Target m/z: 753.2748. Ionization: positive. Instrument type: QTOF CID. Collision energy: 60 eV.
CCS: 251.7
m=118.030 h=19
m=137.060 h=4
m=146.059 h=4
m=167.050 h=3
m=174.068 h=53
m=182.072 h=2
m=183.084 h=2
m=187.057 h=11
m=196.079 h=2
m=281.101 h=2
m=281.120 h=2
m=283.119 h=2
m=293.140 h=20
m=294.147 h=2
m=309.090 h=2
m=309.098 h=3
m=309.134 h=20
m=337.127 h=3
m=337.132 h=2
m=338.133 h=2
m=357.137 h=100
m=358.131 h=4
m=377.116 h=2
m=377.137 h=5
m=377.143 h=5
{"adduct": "[2M+H]+", "formula": "C18H18F2N4O3", "groups": "amide, methoxy, benzene ring", "smiles": "CCn1nnc2cc(C(=O)NCc3ccc(OC(F)F)c(OC)c3)ccc21", "name": "N-{[4-(difluoromethoxy)-3-methoxyphenyl]methyl}-1-ethyl-1H-1,2,3-benzotriazole-5-carboxamide"}
